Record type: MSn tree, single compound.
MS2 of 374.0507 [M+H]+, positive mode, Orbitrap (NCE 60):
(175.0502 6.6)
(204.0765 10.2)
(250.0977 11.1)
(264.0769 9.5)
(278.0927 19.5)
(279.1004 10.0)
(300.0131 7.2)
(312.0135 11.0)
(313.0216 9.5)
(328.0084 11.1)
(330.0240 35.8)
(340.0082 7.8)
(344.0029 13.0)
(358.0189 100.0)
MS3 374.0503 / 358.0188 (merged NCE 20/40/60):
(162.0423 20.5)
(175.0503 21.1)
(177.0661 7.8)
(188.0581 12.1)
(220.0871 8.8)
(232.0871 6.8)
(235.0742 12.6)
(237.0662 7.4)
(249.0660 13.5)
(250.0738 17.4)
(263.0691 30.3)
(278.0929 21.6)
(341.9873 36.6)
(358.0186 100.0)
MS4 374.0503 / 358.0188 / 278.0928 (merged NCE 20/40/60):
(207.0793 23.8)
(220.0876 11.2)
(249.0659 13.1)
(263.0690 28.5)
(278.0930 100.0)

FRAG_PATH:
C17H17BrN3O2+, minus CH4 gives C16H13BrN3O2+, minus BrH gives C16H12N3O2+
1. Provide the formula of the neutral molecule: C17H16BrN3O2
2. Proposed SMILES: COc1cc2ncnc(N(C)c3cccc(Br)c3)c2cc1OC
3. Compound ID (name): EBE-A22
